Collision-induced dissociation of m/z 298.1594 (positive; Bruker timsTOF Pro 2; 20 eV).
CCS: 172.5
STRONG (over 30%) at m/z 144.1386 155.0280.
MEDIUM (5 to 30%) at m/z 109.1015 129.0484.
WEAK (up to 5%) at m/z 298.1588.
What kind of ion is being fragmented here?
[M+H]+
If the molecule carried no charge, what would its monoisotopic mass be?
297.1511
Precursor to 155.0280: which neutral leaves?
C8H17NO
What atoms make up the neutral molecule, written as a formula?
C14H23N3O2S
Propose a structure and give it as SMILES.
Cc1nc(NC(=O)NCC2(CCO)CCCC2)sc1C
